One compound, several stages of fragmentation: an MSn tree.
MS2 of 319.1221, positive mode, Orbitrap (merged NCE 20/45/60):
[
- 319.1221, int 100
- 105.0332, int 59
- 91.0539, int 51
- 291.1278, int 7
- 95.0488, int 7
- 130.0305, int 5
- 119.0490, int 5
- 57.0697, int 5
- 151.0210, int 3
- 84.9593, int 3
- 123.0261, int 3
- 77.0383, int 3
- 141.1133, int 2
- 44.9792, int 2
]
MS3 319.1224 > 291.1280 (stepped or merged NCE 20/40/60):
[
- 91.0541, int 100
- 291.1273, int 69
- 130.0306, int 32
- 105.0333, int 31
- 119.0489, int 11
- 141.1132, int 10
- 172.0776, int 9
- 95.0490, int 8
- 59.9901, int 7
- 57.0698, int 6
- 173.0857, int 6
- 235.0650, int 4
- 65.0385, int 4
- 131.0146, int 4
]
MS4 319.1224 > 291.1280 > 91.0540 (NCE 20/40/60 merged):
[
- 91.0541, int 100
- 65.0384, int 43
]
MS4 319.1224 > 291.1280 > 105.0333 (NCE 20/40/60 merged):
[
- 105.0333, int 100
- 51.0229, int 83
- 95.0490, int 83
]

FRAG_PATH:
C15H19N4O2S+ -(CO)-> C14H19N4OS+ -(C7H12N4OS)-> C7H7+
C15H19N4O2S+ -(CO)-> C14H19N4OS+ -(C7H14N4S)-> C7H5O+
Question: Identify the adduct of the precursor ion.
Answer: [M+H]+
Question: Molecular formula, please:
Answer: C15H18N4O2S
Question: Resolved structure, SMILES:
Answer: CC(C)(C)c1nnc(SCC(=O)c2ccccc2)n(N)c1=O
Question: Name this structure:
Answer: 4-amino-6-tert-butyl-3-[(2-oxo-2-phenylethyl)sulfanyl]-1,2,4-triazin-5(4H)-one
